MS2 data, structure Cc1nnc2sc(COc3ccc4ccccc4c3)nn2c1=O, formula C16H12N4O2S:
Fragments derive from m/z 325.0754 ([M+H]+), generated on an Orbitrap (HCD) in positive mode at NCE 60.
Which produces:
Tall [>30%] at m/z 57.9868 / 69.0079 / 144.0567.
Medium [5-30%] at m/z 42.0336 / 72.9977 / 127.0195 / 131.0601 / 154.0306 [C5H6N4S+] / 154.0648 / 182.0256 [C6H6N4OS+] / 182.0601.
Short [<5%] at m/z 84.9976 / 115.0538 [C9H7+] / 129.0696 [C10H9+] / 155.0602 / 157.0645 [C11H9O+].
